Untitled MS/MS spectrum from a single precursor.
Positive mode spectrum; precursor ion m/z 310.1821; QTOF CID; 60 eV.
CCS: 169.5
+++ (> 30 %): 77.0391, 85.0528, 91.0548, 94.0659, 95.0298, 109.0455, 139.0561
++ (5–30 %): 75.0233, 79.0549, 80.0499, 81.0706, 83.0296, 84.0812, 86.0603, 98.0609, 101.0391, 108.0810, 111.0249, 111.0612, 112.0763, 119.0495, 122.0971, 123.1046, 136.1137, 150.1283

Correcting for [M+H]+, the parent compound comes out at 310.1821 - 1.0073 = 309.1748 Da.
10 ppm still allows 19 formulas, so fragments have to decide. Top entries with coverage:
C17H24FNO3 +2.6 ppm, 100%
C17H27NO2S -4.6 ppm, 70%
C15H21F2N5 -5.4 ppm, 83%
C20H23NO2 +6.3 ppm, 75%
Peak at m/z 98.0609: consistent with C5H8NO+ from C17H24FNO3, impossible for C15H21F2N5.
We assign C17H24FNO3, which fits the MS/MS peaks best (+2.6 ppm; RDBE = 6).
Annotated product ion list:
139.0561 C8H8FO+, loss of C9H17NO2
112.0763 C6H10NO+, loss of C11H15FO2
109.0455 C7H6F+, loss of C10H19NO3; fluorobenzyl
108.0810 C7H10N+, loss of C10H15FO3
98.0609 C5H8NO+, loss of C12H17FO2
95.0298 C6H4F+, loss of C11H21NO3
86.0603 C4H8NO+, loss of C13H17FO2
85.0528 C4H7NO+, loss of C13H18FO2
77.0391 C6H5+, loss of C11H20FNO3; phenyl
Portions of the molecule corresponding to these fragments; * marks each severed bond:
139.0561 *CCOc1ccccc1F
112.0763 *CCN1CCOCC1*
98.0609 *CN1CCOCC1*
95.0298 *c1ccccc1F
Our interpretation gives 2-{4-[2-(2-fluorophenoxy)ethyl]morpholin-3-yl}cyclopentan-1-ol (C17H24FNO3): OC1CCCC1C1COCCN1CCOc1ccccc1F
